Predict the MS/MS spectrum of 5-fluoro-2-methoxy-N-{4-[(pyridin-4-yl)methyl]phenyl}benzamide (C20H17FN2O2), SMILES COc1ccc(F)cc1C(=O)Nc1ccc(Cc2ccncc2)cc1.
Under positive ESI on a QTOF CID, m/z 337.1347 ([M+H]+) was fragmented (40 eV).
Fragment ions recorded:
**> 30 %** 153.0353 [C8H6FO2+],184.0999 [C12H12N2+],211.0871 [C13H11N2O+]
**5–30 %** 183.0921 [C12H11N2+],321.1028 [C19H14FN2O2+],322.1105 [C19H15FN2O2+],337.1346 [C20H18FN2O2+]
**≤ 5 %** 95.0295 [C6H4F+],97.0454 [C6H6F+],106.0656 [C7H8N+],139.0190 [C7H4FO2+],278.0967
